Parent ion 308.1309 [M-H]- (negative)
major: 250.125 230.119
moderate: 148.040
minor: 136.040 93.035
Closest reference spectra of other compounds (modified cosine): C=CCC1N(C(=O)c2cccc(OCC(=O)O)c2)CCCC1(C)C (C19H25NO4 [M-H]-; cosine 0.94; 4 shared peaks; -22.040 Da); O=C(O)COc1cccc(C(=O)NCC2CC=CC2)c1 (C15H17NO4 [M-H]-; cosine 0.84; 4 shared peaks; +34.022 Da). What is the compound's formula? C16H20FNO4. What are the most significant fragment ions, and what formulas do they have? 250.125 C14H17FNO2-; 230.119 C14H16NO2-; 148.040 C8H6NO2-; 93.035 C6H5O-. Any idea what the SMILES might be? O=C(O)COc1cccc(C(=O)NCC2CCCC(F)C2)c1. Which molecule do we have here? 2-(3-{[(3-fluorocyclohexyl)methyl]carbamoyl}phenoxy)acetic acid. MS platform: Bruker timsTOF Pro 2. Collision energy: 40 eV. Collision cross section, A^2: 180.7.
